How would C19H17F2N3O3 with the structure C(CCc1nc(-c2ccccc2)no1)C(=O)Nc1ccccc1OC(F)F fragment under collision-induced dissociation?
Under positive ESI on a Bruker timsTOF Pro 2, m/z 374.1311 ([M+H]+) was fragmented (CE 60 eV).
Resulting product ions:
119.061 / 100 | 120.045 / 72 (C7H6NO+) | 77.039 / 50 | 145.041 / 17 | 132.070 / 14 | 132.045 / 13 | 160.076 / 12 (C10H10NO+) | 156.045 / 11 (C10H6NO+) | 93.034 / 10 (C6H5O+) | 130.029 / 9 (C8H4NO+) | 144.045 / 8 | 92.050 / 8
